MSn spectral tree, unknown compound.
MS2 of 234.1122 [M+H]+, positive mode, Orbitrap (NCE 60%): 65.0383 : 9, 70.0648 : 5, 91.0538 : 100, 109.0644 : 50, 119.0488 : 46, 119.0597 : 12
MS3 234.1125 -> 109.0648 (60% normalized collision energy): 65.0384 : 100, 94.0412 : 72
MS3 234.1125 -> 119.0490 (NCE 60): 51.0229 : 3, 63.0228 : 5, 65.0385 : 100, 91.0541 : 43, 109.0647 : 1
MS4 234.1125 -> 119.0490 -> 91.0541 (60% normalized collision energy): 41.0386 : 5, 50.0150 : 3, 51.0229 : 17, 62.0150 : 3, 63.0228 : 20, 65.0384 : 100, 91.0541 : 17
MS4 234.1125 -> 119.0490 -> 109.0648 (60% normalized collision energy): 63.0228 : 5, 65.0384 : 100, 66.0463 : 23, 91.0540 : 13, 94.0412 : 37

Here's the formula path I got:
C13H16NO3+ -(C5H9NO2)-> C8H7O+ -(CO)-> C7H7+
{"formula": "C13H15NO3", "name": "(2R)-1-(3-methylbenzoyl)pyrrolidine-2-carboxylic acid", "smiles": "Cc1cccc(C(=O)N2CCCC2C(=O)O)c1"}
